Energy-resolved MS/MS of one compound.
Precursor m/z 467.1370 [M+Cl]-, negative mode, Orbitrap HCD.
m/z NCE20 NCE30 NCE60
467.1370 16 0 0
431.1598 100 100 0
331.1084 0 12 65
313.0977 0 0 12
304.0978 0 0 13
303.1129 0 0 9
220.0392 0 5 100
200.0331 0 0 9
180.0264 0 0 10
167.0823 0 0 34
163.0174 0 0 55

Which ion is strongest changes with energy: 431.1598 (C20H23F4N2O4-) at the low end, 220.0392 (C9H6F4NO-) at the high end.
fragments: 431.1598 C20H23F4N2O4-; 220.0392 C9H6F4NO-; 167.0823 C8H11N2O2-; 163.0174 C7H3F4-
formula: C20H24F4N2O4
smiles: CC(C)(C)OC(=O)N1CCC(C(=O)NCC(=O)c2ccc(F)c(C(F)(F)F)c2)CC1
